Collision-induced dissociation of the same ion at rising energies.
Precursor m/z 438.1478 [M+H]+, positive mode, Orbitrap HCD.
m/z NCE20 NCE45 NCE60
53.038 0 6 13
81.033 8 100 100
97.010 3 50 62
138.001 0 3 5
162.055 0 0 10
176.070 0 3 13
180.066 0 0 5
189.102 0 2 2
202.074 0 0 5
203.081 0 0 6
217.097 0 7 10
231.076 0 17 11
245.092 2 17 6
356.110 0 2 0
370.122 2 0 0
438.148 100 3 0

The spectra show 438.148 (C23H24N3O4S+) as the strongest signal at low energy, with 81.033 (C5H5O+) taking its place at high energy.
Formula: C23H23N3O4S
Smiles: COc1ccc(OC)c(-c2cc(C(=O)N(Cc3ccsc3)Cc3ccco3)n(C)n2)c1
